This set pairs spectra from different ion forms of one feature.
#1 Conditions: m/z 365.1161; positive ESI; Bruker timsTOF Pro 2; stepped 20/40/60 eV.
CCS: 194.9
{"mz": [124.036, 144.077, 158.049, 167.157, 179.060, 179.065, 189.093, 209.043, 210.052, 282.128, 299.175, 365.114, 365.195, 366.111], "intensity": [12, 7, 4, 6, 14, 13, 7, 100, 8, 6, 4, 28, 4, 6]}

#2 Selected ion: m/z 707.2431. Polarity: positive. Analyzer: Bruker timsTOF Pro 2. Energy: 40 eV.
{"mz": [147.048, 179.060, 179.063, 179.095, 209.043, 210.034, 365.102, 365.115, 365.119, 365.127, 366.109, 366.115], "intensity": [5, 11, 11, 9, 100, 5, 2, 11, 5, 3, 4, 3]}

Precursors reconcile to 342.1269 from 365.1161 as [M+Na]+, 342.1269 from 707.2431 as [2M+Na]+.
{"formula": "C16H18N6OS", "fragments": "from the [M+Na]+ precursor, 210.052 C9H7N4NaO+, 209.043 C9H6N4NaO+", "smiles": "Cc1cnc(C(C)CNC(=O)Nc2ccc(-n3cccn3)nc2)s1"}
